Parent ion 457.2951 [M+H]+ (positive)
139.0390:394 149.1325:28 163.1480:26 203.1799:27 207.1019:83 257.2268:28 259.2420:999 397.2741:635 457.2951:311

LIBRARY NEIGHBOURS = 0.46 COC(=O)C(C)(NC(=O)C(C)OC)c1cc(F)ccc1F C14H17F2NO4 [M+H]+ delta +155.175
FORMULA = C28H40O5
CLASS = Organoheterocyclic compounds / Naphthopyrans
SMILES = CC(=O)OC1CCC2(C)C(CCC3(C)C4Cc5c(oc(C)cc5=O)OC4(C)CCC32)C1(C)C
NAME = Chevalone C
REPORTED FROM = Aspergillus chevalieri
INSTRUMENT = Orbitrap ID-X
COLLISION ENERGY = 20% (normalized)
